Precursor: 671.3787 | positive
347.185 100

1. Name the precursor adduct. [2M+Na]+
2. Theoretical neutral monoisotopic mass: 324.1950
3. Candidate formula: C19H24N4O
4. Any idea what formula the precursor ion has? C38H48N8NaO2+
5. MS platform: Bruker timsTOF Pro 2
6. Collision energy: 40 eV
7. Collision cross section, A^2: 261.3
